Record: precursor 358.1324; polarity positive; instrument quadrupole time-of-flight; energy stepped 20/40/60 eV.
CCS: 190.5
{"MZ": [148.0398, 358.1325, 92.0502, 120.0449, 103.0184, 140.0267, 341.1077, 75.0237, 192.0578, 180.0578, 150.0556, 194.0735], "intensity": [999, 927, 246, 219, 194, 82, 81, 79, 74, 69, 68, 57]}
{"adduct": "[M+H]+", "neutral_mass": "357.1244", "candidate_formulas": "C19H20ClN3O2 (+2.0 ppm), C9H21ClFN9OS (-3.1 ppm), C14H22F3NO4S (+8.3 ppm); 72 CHNOPSFCl formulas within 10 ppm", "formula": "C19H20ClN3O2", "smiles": "NC(=O)c1cccc(C(=O)NCC2CCN(c3ccc(Cl)cc3)C2)c1"}
